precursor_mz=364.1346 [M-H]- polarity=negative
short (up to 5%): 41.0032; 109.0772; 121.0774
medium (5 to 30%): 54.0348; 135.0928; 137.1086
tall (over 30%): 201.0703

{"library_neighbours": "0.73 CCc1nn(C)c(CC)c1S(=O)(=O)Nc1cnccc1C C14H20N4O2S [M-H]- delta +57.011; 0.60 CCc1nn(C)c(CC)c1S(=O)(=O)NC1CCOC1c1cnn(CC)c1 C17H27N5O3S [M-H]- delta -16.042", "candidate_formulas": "C9H23Cl2F2N9 (-0.8 ppm), C17H29ClFNS2 (+1.3 ppm), C19H25Cl2N3 (-1.9 ppm), C17H23N3O4S (+2.6 ppm), C12H21ClF5N5 (+3.6 ppm); 42 CHNOPSFCl formulas within 5 ppm", "formula": "C17H23N3O4S", "groups": "carboxylic acid; sulfonamide; benzene ring; pyrazole", "smiles": "CCc1nn(C)c(CC)c1S(=O)(=O)NC(C(=O)O)c1cccc(C)c1", "instrument": "Orbitrap ID-X, MSn scans merged into one pseudo-MS2", "collision_energy": "NCE 15/20/40/60 merged"}
